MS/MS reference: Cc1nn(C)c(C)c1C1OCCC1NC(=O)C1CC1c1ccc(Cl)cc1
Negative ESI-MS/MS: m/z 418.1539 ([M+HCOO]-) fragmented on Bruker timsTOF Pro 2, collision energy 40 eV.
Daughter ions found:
372.146 (100)
342.137 (54)
177.011 (33)
151.033 (13)
219.048 (7)
164.118 (6)
